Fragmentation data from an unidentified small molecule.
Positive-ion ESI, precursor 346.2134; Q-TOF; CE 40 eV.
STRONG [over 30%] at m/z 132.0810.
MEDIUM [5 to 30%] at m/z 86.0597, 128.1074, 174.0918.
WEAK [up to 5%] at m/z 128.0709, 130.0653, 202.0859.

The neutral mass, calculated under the [M+H]+ assumption, is 346.2134 - 1.0073 = 345.2061 Da.
27 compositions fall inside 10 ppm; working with C19H27N3O3 (+2.6 ppm; RDBE 8).
Main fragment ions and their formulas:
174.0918 C11H12NO+, loss of C8H16N2O2
132.0810 C9H10N+, loss of C10H18N2O3
130.0653 C9H8N+, loss of C10H20N2O3
128.1074 C7H14NO+, loss of C12H14N2O2
86.0597 C4H8NO+, loss of C15H20N2O2
Rough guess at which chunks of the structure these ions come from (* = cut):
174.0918 *C1Cc2ccccc2CN1C(C)=O
132.0810 *C1Cc2ccccc2CN1*
130.0653 *C1Cc2ccccc2CN1*
128.1074 *C(C)CN1CCOCC1
These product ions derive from CC(=O)N1Cc2ccccc2CC1C(=O)NC(C)CN1CCOCC1, molecular formula C19H27N3O3.
